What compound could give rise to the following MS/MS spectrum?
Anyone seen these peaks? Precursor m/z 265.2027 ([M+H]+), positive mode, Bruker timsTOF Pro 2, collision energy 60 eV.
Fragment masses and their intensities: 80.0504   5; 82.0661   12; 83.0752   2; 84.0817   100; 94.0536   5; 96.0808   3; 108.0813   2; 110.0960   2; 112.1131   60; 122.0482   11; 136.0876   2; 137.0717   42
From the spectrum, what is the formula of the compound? C14H24N4O
Annotation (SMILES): CCN1CCCC(NC(=O)c2cc(C(C)C)[nH]n2)C1
